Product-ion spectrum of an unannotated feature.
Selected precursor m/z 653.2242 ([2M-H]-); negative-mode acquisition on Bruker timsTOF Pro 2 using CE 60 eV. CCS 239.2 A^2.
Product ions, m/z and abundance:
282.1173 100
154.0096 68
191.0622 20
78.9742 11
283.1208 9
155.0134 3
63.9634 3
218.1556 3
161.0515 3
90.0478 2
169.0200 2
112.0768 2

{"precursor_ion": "C30H41N2O10S2-", "fragments": "282.1173 C14H20NO3S-, 154.0096 C7H6O2S-, 78.9742 HNO2S-, 63.9634 O2S-", "formula": "C15H21NO5S", "rdbe": "6", "name": "2-(4-{[(1S,2S)-2-methoxycyclohexyl]sulfamoyl}phenyl)acetic acid", "smiles": "C1CCCC(OC)C1NS(=O)(=O)c1ccc(CC(=O)O)cc1"}
